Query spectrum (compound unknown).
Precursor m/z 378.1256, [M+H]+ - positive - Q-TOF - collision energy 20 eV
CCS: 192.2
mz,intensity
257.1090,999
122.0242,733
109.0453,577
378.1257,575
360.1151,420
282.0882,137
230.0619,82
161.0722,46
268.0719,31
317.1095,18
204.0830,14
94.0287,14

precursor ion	C21H17FN3O3+
fragments	360.1151 C21H15FN3O2+, 122.0242 C6H4NO2+, 109.0453 C7H6F+
formula	C21H16FN3O3
smiles	O=C1NCc2ccc(NC(=O)c3cccnc3OCc3ccccc3F)cc21
